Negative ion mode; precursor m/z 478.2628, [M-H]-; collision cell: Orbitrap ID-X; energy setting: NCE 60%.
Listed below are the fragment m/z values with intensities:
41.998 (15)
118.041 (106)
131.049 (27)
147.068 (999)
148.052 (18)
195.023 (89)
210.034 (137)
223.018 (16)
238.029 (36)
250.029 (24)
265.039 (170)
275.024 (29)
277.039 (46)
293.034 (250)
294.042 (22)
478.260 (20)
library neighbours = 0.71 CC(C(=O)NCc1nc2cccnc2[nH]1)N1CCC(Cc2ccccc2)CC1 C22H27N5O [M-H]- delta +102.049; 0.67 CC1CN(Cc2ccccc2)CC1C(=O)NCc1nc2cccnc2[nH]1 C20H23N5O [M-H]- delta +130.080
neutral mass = 479.2697
candidate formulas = C20H39F5N3O2P (+0.1 ppm), C18H36F2N9O2P (+0.7 ppm), C27H34FN5O2 (+0.9 ppm), C19H41N7O3S2 (-2.4 ppm); 55 CHNOPSFCl formulas within 5 ppm
formula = C27H34FN5O2
precursor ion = C27H33FN5O2-
smiles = CN1C(=O)C(F)=CC2(C)C3CCC4(C)C(C(=O)NCc5nc6ncccc6[nH]5)CCC4C3CCC12
